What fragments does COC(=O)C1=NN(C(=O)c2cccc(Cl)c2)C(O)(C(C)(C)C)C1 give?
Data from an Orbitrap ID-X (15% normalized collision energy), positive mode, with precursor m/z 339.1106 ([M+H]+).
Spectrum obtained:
57.0696/999 C4H9+;255.0527/453 C11H12ClN2O3+;138.9942/388 C7H4ClO+;339.1105/174 C16H20ClN2O4+;307.0844/94 C15H16ClN2O3+;321.0999/36 C16H18ClN2O3+;279.0892/23 C14H16ClN2O2+
